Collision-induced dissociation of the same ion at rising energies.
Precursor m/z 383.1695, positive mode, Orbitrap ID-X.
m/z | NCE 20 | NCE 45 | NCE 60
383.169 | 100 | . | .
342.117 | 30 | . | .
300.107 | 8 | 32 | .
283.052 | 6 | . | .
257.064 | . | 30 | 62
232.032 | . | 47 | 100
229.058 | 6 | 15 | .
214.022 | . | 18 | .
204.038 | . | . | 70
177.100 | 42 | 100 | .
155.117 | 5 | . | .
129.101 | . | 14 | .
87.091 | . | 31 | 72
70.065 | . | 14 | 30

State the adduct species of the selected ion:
[M+Na]+
Note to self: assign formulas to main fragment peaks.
229.058 C10H10N2NaO3+; 177.100 C8H14N2NaO+; 129.101 C6H13N2O+; 87.091 C4H11N2+; 70.065 C4H8N+
Assigned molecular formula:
C18H24N4O4
Report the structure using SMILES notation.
NC(=O)COc1cccc(CNC(=O)N2CCCC2C(=O)NC2CC2)c1
